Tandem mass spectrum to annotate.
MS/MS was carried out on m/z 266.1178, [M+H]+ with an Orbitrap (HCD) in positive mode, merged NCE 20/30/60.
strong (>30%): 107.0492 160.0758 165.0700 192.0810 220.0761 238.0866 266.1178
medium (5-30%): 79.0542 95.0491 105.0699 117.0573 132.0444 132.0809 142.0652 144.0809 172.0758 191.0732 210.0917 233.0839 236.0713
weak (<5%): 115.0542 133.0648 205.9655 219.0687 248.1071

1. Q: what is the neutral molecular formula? C17H15NO2
2. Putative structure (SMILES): CCOc1ccccc1C=C1C(=O)Nc2ccccc21
